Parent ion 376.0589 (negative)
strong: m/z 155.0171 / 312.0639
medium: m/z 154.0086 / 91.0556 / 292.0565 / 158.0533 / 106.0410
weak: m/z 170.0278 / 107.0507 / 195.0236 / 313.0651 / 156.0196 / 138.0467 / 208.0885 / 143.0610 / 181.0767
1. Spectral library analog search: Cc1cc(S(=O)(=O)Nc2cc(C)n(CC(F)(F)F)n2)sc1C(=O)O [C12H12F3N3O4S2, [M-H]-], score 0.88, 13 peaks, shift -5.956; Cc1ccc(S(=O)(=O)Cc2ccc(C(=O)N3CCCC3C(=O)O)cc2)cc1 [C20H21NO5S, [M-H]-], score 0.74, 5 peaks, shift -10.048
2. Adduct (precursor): [M-H]-
3. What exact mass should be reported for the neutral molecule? 377.0657
4. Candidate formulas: C14H14F3N3O4S (+1.2 ppm), C19H11F4NO3 (-3.5 ppm), C9H21ClN5O5PS (-7.4 ppm), C15H13ClFN7S (+9.6 ppm); 155 CHNOPSFCl formulas within 10 ppm
5. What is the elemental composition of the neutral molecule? C14H14F3N3O4S
6. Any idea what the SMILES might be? Cc1cc(S(=O)(=O)Nc2cc(C)n(CC(F)(F)F)n2)ccc1C(=O)O
7. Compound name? 2-methyl-4-{[5-methyl-1-(2,2,2-trifluoroethyl)-1H-pyrazol-3-yl]sulfamoyl}benzoic acid
8. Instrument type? Bruker timsTOF Pro 2
9. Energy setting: 40 eV
10. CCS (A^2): 171.4
